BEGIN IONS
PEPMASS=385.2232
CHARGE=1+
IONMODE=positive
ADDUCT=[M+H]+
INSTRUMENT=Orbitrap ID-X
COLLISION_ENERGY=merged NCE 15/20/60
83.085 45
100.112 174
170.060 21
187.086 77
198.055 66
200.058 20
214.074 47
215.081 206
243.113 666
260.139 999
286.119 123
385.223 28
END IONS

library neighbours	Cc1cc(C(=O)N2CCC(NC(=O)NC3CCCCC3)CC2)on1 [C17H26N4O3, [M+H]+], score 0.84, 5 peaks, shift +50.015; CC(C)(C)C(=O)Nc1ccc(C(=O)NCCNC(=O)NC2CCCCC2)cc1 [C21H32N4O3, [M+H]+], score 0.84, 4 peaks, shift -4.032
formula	C21H28N4O3
smiles	CCOc1ccc(-c2ccc(=O)n(CCNC(=O)NC3CCCCC3)n2)cc1
